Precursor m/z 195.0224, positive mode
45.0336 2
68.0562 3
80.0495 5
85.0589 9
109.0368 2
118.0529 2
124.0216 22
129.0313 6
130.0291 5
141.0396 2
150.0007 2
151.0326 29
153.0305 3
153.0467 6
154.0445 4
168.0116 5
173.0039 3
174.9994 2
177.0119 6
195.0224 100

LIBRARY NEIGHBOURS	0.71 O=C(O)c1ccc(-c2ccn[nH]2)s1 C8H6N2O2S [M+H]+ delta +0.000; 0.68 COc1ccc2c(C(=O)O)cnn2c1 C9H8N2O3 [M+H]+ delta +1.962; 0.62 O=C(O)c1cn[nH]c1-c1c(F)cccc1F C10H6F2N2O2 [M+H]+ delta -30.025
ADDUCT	[M+H]+
FORMULA	C8H6N2O2S
NEUTRAL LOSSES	H2O (water) to 177.0119, CO2 (carbon dioxide) to 151.0326
GROUPS	carboxylic acid; thiophene; pyrazole
SMILES	O=C(O)c1ccc(-c2cn[nH]c2)s1
INSTRUMENT	Orbitrap ID-X
COLLISION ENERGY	NCE 20
